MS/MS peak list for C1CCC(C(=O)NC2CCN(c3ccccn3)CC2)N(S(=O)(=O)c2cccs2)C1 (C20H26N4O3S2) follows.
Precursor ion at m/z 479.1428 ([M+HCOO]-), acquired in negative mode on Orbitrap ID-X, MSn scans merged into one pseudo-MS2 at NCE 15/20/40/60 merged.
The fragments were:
44.9978  0.66, 82.9959  1.00 <C4H3S->, 146.9580  0.56 <C4H3O2S2->, 161.9690  0.08 <C4H4NO2S2->, 433.1375  0.44 <C20H25N4O3S2->
